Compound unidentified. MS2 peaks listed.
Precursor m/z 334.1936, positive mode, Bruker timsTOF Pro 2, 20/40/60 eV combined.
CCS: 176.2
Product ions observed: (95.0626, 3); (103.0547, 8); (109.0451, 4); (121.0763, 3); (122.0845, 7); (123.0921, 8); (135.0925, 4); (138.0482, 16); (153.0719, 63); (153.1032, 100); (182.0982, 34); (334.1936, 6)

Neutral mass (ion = [M+H]+): 334.1936 - 1.0073 = 333.1863 Da.
Mass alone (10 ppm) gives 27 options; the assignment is C18H24FN3O2, error +3.2 ppm, RDBE 8.
Major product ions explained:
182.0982 C10H13FNO+, loss of C8H12N2O
153.0719 C9H10FO+, loss of C9H15N3O
123.0921 C7H11N2+, loss of C11H14FNO2
121.0763 C7H9N2+, loss of C11H16FNO2
109.0451 C7H6F+, loss of C11H19N3O2; fluorobenzyl
103.0547 C8H7+, loss of C10H18FN3O2
Matched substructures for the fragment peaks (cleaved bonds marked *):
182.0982 *CNCCc1ccc(OC)c(F)c1
153.0719 *CCc1ccc(OC)c(F)c1
109.0451 *Cc1ccc(*)c(F)c1
Final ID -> COc1ccc(CCNCC2CCOC2c2ccnn2C)cc1F | C18H24FN3O2
